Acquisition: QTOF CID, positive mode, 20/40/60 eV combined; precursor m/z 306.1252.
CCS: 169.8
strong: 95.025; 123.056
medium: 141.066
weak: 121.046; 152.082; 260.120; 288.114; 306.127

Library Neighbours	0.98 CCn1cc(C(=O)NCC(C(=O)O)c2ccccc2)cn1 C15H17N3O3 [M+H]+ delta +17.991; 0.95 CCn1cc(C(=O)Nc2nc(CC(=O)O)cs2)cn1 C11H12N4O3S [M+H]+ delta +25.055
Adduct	[M+H]+
Formula	C15H16FN3O3
Fragments	288.114 C15H15FN3O2+
Smiles	CCn1cc(C(=O)NCC(C(=O)O)c2ccc(F)cc2)cn1
